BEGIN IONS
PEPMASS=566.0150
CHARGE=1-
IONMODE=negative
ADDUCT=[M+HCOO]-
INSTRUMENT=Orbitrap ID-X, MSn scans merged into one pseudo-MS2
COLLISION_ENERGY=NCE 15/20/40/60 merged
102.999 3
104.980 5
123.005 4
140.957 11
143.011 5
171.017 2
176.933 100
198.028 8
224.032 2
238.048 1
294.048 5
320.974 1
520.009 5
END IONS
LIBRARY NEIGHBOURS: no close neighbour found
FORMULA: C20H16Cl2F3N3O4S
SMILES: OCC1OC(Sc2ccc(Cl)c(Cl)c2)C(O)C(n2cc(-c3cc(F)c(F)c(F)c3)nn2)C1O
